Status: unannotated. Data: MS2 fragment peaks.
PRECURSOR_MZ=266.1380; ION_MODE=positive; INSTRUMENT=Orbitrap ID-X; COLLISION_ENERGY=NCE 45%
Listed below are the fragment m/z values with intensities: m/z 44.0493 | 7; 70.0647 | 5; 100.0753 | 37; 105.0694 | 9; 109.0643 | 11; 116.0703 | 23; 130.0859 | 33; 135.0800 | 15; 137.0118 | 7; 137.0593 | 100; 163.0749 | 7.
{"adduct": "[M+H]+", "formula": "C14H19NO4", "groups": "alcohol, methoxy, tertiary amine, benzene ring, pyrrolidine", "smiles": "COc1ccc2c(c1)CC(CN1CC(O)C(O)C1)O2"}
